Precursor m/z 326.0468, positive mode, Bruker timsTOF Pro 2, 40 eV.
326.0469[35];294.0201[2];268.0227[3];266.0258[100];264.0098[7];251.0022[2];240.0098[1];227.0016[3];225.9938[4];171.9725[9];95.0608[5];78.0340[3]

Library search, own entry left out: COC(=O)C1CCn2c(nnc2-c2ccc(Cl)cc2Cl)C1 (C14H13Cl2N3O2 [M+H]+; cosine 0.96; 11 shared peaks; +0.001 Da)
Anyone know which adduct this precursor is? [M+H]+
Formula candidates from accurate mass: C14H13Cl2N3O2 (+3.2 ppm), C12H8F5NO4 (+6.7 ppm), C8H11F4NO8 (-7.9 ppm); 83 CHNOPSFCl formulas within 10 ppm
Top-ranked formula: C14H13Cl2N3O2
Top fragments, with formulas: 266.0258 C12H10Cl2N3+; 264.0098 C12H8Cl2N3+; 225.9938 C9H6Cl2N3+
Structure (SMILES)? C1CC(C(=O)OC)Cc2nnc(-c3cc(Cl)ccc3Cl)n21
Library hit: methyl 3-(2,5-dichlorophenyl)-5H,6H,7H,8H-[1,2,4]triazolo[4,3-a]pyridine-7-carboxylate
